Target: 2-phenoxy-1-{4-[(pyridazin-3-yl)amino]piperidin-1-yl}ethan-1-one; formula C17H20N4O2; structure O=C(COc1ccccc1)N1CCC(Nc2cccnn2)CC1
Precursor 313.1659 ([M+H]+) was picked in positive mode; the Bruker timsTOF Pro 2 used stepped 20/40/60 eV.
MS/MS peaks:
s (over 30%): 77.0390 [C6H5+], 107.0500 [C7H7O+], 313.1665 [C17H21N4O2+]. m (5 to 30%): 79.0547 [C6H7+], 84.0812 [C5H10N+], 96.0559 [C4H6N3+], 190.1230 [C12H16NO+], 218.1182 [C13H16NO2+].
